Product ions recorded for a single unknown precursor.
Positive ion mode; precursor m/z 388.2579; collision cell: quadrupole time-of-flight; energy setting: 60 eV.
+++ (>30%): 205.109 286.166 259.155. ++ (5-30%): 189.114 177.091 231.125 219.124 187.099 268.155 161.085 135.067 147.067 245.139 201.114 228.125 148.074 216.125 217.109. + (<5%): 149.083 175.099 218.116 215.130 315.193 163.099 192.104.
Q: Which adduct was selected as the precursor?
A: [M+H]+
Q: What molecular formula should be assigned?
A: C18H29N9O
Q: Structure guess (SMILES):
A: CN(C)CC1CC(O)CN1c1cc(N2CCC(c3nnnn3C)CC2)ncn1
